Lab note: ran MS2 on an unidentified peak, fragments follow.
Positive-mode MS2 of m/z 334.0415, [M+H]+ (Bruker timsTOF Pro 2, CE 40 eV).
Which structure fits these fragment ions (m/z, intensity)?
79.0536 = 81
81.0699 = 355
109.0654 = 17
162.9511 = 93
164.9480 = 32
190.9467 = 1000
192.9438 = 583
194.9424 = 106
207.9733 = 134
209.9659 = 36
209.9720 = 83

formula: C14H14Cl2FNO3
groups: carboxylic acid; amide; benzene ring; aryl fluoride; aryl chloride
smiles: O=C(NC1CCC(C(=O)O)CC1)c1cc(F)c(Cl)cc1Cl
